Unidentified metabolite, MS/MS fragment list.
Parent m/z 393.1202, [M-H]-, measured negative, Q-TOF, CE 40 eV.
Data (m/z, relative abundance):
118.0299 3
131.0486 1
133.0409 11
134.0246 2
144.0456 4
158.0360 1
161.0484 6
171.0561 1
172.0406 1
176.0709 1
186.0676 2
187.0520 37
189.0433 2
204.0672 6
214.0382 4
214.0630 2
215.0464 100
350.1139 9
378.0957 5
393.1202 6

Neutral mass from [M-H]-: 393.1202 + 1.0073 = 394.1275 Da.
Considering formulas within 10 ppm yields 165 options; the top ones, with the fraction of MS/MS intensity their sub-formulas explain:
C20H18N4O5 -0.6 ppm, 100%
C15H19ClN8O3 +1.6 ppm, 100%
C14H19N8O4P +2.0 ppm, 100%
C13H18N10O3S -2.4 ppm, 100%
Equal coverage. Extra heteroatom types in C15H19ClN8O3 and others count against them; C20H18N4O5 stands (-0.6 ppm, RDBE 14).
Major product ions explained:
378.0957 C19H14N4O5-, loss of a methyl radical (CH3)
350.1139 C19H16N3O4-, loss of isocyanic acid (CHNO)
215.0464 C11H7N2O3-, loss of C9H10N2O2
214.0382 C11H6N2O3-, loss of C9H11N2O2
204.0672 C11H10NO3-, loss of C9H7N3O2
187.0520 C10H7N2O2-, loss of C10H10N2O3
133.0409 C7H5N2O-, loss of C13H12N2O4
ID: COc1ccc(N2CC(C(=O)Nc3ccc(-c4noc(=O)[nH]4)cc3)CC2=O)cc1  FORMULA: C20H18N4O5
